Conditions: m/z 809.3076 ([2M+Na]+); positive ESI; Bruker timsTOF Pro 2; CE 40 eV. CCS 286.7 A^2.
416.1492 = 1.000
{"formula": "C21H20FN5O2", "fragments": "416.1492 C21H20FN5NaO2+"}
